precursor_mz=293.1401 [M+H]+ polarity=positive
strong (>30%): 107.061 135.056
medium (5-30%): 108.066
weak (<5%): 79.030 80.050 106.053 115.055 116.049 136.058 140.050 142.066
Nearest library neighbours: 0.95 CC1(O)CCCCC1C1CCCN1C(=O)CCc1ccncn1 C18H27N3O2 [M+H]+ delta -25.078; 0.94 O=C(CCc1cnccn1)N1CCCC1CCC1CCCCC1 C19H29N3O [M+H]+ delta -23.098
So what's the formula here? C17H16N4O
Formula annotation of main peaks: 135.056 C7H7N2O+, 107.061 C6H7N2+, 79.030 C4H3N2+
Resolved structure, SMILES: N#Cc1cccc(C2(NC(=O)CCc3cnccn3)CC2)c1
Library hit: N-[1-(3-cyanophenyl)cyclopropyl]-3-(pyrazin-2-yl)propanamide
Which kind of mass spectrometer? Bruker timsTOF Pro 2
Collision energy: 40 eV
Collision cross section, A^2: 168.6
